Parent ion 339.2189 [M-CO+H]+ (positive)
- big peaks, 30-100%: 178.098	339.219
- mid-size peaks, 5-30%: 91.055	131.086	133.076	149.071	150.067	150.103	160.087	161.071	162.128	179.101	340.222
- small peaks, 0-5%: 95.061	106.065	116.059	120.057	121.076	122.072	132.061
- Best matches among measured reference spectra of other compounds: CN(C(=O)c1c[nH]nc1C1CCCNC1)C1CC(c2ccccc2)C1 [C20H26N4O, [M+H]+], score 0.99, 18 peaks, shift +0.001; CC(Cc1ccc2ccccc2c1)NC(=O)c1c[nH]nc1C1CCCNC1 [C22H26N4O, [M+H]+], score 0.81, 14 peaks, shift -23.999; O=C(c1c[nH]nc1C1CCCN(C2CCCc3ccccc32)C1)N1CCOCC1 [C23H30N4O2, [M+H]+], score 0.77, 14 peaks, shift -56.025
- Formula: C21H26N4O2
- Any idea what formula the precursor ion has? C20H27N4O+
- For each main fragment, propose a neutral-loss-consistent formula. 178.098 C9H12N3O+; 162.128 C11H16N+; 133.076 C8H9N2+
- Diagnostic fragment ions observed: 91.055 = benzyl/tropylium
- Deduced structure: n1[nH]c2c(c1CC(=O)NC(CN1CCCC1=O)c1ccccc1)CCCC2
- Instrument: Bruker timsTOF Pro 2
- Collision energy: stepped 20/40/60 eV
- Collision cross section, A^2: 187.8
